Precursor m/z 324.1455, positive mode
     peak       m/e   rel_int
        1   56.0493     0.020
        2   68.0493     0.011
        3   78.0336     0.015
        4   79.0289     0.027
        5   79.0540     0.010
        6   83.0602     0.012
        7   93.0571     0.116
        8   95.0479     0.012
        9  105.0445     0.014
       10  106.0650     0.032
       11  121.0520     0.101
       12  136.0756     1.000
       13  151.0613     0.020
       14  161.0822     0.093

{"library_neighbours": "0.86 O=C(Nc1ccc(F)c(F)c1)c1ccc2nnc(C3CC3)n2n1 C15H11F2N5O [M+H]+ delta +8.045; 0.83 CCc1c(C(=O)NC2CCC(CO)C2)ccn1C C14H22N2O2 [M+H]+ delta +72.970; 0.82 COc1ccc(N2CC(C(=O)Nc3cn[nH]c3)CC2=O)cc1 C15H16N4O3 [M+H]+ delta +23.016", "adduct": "[M+H]+", "candidate_formulas": "C17H17N5O2 (0.0 ppm), C9H21N7O4S (+2.0 ppm), C14H26FNO2S2 (-2.1 ppm); 17 CHNOPSFCl formulas within 5 ppm", "formula": "C17H17N5O2", "groups": "amide, methoxy, benzene ring", "smiles": "COc1ccc(NC(=O)c2ccc3nnc(C4CC4)n3n2)c(C)c1", "name": "3-cyclopropyl-N-(4-methoxy-2-methylphenyl)-[1,2,4]triazolo[4,3-b]pyridazine-6-carboxamide", "instrument": "Orbitrap ID-X", "collision_energy": "60% (normalized)"}
